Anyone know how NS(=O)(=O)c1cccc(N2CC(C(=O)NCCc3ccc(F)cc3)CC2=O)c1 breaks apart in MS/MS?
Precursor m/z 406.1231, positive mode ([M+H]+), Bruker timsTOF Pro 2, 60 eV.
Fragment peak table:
Large, above 30% of base peak: [198.0836 / 211.0797 / 197.0763 / 185.0385 / 183.0612 / 226.1029 / 123.0609 [C8H8F+]]
Medium, 5-30%: [103.0549 / 105.0576 [C7H7N+] / 177.0708 [C11H10FO+] / 104.0513 / 158.0608]
